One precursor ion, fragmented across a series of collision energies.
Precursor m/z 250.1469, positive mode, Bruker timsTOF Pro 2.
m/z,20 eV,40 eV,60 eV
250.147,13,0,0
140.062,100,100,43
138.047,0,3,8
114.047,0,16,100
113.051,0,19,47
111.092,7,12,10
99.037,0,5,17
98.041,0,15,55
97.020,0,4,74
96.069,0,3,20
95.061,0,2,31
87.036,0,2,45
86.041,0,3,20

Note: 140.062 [C6H7FN3+] is the top peak at low CE, replaced by 114.047 [C4H5FN3+] once the energy is high.
{"adduct": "[M+H]+", "formula": "C12H16FN5", "smiles": "CC(C)c1nccn1CCNc1ncc(F)cn1"}
